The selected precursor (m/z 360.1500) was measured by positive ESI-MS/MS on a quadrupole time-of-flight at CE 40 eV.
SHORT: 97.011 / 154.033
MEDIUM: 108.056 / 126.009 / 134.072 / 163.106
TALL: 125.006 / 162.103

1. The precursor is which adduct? [M+H]+
2. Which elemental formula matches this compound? C17H21N5O2S
3. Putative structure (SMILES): Cc1ccc(C(=O)NCC(=O)NC2CCCN(c3ncccn3)C2)s1
